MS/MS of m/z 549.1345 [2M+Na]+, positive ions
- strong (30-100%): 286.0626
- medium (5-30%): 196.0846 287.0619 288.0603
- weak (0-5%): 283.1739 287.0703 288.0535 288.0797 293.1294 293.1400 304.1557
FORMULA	C12H13N3O2S
SMILES	c1c(-n2cnnc2SCC(=O)O)ccc(C)c1C
NAME	2-{[4-(3,4-dimethylphenyl)-4H-1,2,4-triazol-3-yl]sulfanyl}acetic acid
INSTRUMENT	Bruker timsTOF Pro 2
COLLISION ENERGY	40 eV
CCS	236.0
